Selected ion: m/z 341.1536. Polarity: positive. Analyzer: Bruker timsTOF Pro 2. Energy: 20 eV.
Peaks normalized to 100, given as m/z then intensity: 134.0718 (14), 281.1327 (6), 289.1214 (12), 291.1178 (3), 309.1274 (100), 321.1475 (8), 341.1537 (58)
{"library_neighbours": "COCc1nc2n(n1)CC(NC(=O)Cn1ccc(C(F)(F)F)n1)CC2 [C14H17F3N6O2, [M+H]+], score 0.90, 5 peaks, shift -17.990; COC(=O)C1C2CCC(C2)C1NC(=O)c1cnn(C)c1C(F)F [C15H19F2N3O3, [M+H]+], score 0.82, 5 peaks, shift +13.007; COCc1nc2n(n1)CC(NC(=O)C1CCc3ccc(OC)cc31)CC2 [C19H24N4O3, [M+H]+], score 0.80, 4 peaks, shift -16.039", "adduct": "[M+H]+", "neutral_mass": "340.1459", "formula": "C14H18F2N6O2", "rdbe": "8", "groups": "amide; methoxy; pyrazole", "smiles": "COCc1nc2n(n1)CC(NC(=O)Cn1ccc(C(F)F)n1)CC2"}
